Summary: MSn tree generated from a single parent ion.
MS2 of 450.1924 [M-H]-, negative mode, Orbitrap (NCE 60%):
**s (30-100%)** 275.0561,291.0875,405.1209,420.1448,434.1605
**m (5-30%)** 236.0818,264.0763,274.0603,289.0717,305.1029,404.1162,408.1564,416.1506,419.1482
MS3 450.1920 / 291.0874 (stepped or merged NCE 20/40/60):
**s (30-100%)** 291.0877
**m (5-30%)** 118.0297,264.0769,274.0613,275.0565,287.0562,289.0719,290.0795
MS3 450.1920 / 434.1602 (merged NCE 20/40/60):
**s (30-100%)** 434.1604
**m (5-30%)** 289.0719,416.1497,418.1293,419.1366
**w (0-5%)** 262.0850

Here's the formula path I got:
C27H24N5O2-, minus C11H13N gives C16H11N4O2-
C27H24N5O2-, minus CH4 gives C26H20N5O2-
1. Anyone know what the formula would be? C27H25N5O2
2. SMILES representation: COc1ccc2c(Nc3cc(NC(=O)c4cccc(C(C)(C)C#N)c4)ccc3C)ncnc2c1
